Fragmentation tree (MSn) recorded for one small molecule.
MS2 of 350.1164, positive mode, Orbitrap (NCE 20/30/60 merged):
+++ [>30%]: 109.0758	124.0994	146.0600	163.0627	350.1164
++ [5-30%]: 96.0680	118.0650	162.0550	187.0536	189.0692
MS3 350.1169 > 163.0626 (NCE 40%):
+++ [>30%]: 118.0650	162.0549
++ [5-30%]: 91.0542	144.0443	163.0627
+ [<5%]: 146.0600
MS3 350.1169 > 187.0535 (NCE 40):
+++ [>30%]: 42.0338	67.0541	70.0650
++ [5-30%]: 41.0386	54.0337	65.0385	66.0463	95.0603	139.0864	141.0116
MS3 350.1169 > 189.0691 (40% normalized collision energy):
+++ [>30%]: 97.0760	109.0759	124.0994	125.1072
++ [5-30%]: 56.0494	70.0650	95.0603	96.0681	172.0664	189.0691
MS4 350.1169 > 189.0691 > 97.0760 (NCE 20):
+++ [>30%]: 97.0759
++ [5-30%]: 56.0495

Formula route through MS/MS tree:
C16H20N3O4S+ -(C7H11N2O2S)-> C9H9NO2+
C16H20N3O4S+ -(C9H9NO2)-> C7H11N2O2S+
C16H20N3O4S+ -(C9H7NO2)-> C7H13N2O2S+ -(C2H4O2S)-> C5H9N2+
1. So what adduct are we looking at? [M+H]+
2. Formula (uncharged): C16H19N3O4S
3. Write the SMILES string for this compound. CCn1nc(C)c(S(=O)(=O)N2CCc3cc(C(=O)O)ccc32)c1C
